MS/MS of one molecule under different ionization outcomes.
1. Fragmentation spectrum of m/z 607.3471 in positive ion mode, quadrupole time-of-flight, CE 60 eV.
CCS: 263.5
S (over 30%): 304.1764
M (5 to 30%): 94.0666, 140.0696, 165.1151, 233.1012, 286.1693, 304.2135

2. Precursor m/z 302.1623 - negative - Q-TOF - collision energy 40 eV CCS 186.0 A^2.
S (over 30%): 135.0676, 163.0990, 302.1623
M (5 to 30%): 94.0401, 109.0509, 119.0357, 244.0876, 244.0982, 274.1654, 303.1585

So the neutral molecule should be 303.1699 from 607.3471 as [2M+H]+, 303.1696 from 302.1623 as [M-H]-.
Formula	C15H21N5O2
Fragments	from the [M-H]- precursor, 244.0982 C12H12N4O2-; 163.0990 C8H11N4-; 135.0676 C6H7N4-; 119.0357 C5H3N4-; 94.0401 C4H4N3-
Smiles	N(C(=O)C1CCN(C)C(=O)C1)c1cncnc1N1CCCC1
